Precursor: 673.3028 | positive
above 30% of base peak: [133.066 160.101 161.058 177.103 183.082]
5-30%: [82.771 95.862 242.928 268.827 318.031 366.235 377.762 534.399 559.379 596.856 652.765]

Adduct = [2M+H]+
Formula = C20H20N2O3
Fragments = 177.103 C10H13N2O+; 161.058 C10H9O2+; 160.101 C10H12N2+; 133.066 C9H9O+
Groups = amide; lactam; benzene ring
Smiles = CN1C(=O)CCN(C(=O)c2ccccc2OC2CC2)c2ccccc21
Name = 5-(2-cyclopropoxybenzoyl)-1-methyl-2,3,4,5-tetrahydro-1H-1,5-benzodiazepin-2-one
Instrument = Bruker timsTOF Pro 2
Collision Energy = 60 eV
Ccs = 236.4
